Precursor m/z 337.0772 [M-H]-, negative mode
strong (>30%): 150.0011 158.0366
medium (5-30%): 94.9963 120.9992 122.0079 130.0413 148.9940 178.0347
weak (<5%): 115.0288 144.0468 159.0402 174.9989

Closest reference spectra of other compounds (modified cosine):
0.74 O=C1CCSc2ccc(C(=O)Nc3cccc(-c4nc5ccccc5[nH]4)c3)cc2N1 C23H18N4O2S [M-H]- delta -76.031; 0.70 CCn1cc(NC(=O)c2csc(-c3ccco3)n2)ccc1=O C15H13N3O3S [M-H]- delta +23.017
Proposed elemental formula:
C17H14N4O2S
Formula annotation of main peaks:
178.0347 C9H8NOS-, 174.9989 C8H3N2OS-, 158.0366 C8H4N3O-, 144.0468 C9H6NO-, 130.0413 C7H4N3-, 122.0079 C6H4NS-, 120.9992 C6H3NS-
Tentative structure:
C1CSc2ccc(C(=O)Nc3ccc4[nH]ncc4c3)cc2NC1=O
Which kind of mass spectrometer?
Bruker timsTOF Pro 2
Energy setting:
60 eV
Collision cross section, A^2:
185.8
